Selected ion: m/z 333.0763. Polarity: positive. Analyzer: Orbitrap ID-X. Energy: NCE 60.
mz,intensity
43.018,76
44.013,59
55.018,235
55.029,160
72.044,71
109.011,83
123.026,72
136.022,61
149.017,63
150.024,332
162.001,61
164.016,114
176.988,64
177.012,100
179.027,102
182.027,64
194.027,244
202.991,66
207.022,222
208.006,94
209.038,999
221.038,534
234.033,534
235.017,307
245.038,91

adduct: [M+H]+
neutral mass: 332.0692
formula: C13H12N6O3S
rdbe: 11
groups: ester, amide, methoxy, benzene ring, thiazole
smiles: COC(=O)c1ccc2nc(NC(=O)CCn3cnnn3)sc2c1
